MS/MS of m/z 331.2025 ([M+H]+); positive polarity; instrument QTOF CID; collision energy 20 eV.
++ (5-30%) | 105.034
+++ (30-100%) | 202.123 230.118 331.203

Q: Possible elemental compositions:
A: C19H26N2O3 (+2.7 ppm), C17H28F2N2S (+3.3 ppm), C12H23FN8O2 (+7.3 ppm), C16H27F5O (-9.0 ppm); 25 CHNOPSFCl formulas within 10 ppm
Q: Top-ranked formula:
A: C19H26N2O3
Q: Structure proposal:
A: CCC1(O)CN(C(=O)C2(C)CCCN(C(=O)c3ccccc3)C2)C1
Q: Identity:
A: 1-(1-benzoyl-3-methylpiperidine-3-carbonyl)-3-ethylazetidin-3-ol
